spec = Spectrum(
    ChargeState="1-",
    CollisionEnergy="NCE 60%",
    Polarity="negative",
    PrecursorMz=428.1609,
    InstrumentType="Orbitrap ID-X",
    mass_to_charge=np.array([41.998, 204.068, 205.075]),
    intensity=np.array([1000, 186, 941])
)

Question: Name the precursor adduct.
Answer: [M+HCOO]-
Question: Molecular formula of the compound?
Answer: C24H21N3O2
Question: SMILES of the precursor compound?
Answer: O=C(NC(CO)Cc1ccccc1)c1cc(-c2ccncc2)nc2ccccc12
